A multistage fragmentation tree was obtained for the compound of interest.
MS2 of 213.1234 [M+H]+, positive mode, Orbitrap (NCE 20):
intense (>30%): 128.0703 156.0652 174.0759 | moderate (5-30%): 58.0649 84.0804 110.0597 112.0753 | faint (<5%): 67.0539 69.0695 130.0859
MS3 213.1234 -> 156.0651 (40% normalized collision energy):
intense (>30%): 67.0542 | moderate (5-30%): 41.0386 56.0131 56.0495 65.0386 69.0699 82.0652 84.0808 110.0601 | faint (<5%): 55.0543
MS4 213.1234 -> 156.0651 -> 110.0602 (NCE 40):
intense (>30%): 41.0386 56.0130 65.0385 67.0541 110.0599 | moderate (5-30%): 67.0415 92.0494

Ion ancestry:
C10H17N2O3+ -(C3H7N)-> C7H10NO3+ -(CH2O2)-> C6H8NO+
Formula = C10H16N2O3
Smiles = O=C(O)C1CCN(C(=O)NC2CC2)CC1
